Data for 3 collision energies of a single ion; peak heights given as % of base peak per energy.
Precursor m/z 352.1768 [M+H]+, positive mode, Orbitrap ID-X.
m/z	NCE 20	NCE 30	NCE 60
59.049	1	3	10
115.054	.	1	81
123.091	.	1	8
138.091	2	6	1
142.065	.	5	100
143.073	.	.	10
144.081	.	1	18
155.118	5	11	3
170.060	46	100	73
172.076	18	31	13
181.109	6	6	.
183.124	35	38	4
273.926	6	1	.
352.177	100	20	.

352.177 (C19H22N5O2+) is most intense at low collision energy but is overtaken by 142.065 (C10H8N+) at high collision energy.
Formula	C19H21N5O2
Smiles	COCCn1nnc2c1CCN(C(=O)c1cnc3ccccc3c1C)C2
Name	3-[1-(2-methoxyethyl)-1H,4H,5H,6H,7H-[1,2,3]triazolo[4,5-c]pyridine-5-carbonyl]-4-methylquinoline
